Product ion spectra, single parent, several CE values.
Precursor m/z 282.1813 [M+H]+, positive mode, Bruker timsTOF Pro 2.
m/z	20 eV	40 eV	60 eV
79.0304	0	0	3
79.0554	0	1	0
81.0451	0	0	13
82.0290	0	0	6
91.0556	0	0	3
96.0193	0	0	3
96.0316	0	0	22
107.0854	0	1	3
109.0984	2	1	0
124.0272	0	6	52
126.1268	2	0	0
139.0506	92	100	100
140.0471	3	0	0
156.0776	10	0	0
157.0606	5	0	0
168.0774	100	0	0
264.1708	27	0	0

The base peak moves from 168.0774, C7H10N3O2+, at the lowest energy to 139.0506, C6H7N2O2+, at the highest.
Question: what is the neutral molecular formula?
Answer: C14H23N3O3
Question: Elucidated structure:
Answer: COc1cc(C(=O)NCC2(O)CCCC2(C)C)nn1C
